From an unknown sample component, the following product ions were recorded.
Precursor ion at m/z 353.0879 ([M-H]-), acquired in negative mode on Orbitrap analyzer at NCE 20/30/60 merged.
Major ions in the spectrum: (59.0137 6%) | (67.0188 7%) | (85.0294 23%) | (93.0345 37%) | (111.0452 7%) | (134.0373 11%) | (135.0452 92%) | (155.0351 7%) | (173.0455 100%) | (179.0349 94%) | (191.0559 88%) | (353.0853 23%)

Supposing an [M-H]- ion, M works out to 353.0879 + 1.0073 = 354.0952 Da.
Candidates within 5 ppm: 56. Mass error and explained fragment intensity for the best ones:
C12H14F4N4O4 +0.2 ppm, 100%
C16H18O9 +0.3 ppm, 100%
C11H15N8O4P -0.6 ppm, 100%
C10H11FN10O4 +0.8 ppm, 100%
C14H20F2O6S +0.9 ppm, 100%
Fragment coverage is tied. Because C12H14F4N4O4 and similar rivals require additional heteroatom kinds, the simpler C16H18O9 is chosen (+0.3 ppm; RDBE 8).
Candidate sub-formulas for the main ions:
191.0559 C7H11O6-, loss of a caffeoyl unit (C9H6O3); quinate
179.0349 C9H7O4-, loss of C7H10O5; caffeate
173.0455 C7H9O5-, loss of C9H8O4
135.0452 C8H7O2-, loss of C8H10O7
93.0345 C6H5O-, loss of C10H12O8
Q: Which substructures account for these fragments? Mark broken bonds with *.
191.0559 *OC1C(O)CC(O)(C(=O)O)CC1O
179.0349 *OC(=O)C=Cc1ccc(O)c(O)c1
173.0455 *C1C(O)CC(O)(C(=O)O)CC1O
135.0452 *C=Cc1ccc(O)c(O)c1
With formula C16H18O9, the structure that explains the spectrum is O=C(C=Cc1ccc(O)c(O)c1)OC1C(O)CC(O)(C(=O)O)CC1O.
Classification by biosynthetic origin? Shikimates and Phenylpropanoids / Phenylpropanoids (C6-C3)
Which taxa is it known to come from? Prunus domestica, Morus alba, among others
